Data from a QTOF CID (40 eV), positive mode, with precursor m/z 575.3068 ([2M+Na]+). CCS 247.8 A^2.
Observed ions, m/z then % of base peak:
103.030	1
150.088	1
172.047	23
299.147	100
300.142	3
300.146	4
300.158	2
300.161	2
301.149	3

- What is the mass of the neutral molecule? 276.1586
- Proposed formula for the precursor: C28H40N8NaO4+
- Assigned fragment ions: 299.147 C14H20N4NaO2+
- Give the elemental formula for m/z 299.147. C14H20N4NaO2+
- Suggest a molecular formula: C14H20N4O2
- How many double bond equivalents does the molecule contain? 7
- Groups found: alcohol; urea; pyrrolidine
- Which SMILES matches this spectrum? Cc1cc(NC(=O)N2CCC3CCC(O)C32)nnc1C
